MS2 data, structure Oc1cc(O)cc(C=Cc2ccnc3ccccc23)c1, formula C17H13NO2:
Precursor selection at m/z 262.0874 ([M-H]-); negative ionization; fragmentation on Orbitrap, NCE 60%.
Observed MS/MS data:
less abundant (5-30%): [216.0813 / 220.0761]
abundant (30-100%): [41.0029 / 65.0393 / 152.0503]
